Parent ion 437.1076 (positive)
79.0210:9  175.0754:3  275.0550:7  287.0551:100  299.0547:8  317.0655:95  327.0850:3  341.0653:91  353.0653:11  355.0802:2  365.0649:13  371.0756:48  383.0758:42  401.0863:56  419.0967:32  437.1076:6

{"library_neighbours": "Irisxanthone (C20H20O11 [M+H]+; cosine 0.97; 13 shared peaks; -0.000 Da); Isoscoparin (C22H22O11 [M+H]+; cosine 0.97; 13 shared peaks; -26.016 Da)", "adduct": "[M+H]+", "neutral_mass": "436.1006", "formula": "C20H20O11", "neutral_losses": "H4O2 (two waters) to 401.0863", "class": "Organoheterocyclic compounds / Benzopyrans", "smiles": "COc1cc2c(=O)c3c(O)c(C4OC(CO)C(O)C(O)C4O)c(O)cc3oc2cc1O", "name": "7-O-Methylmangiferin", "reported_from": "Polygala sibirica, Polygala tenuifolia", "instrument": "Orbitrap ID-X", "collision_energy": "NCE 20%"}
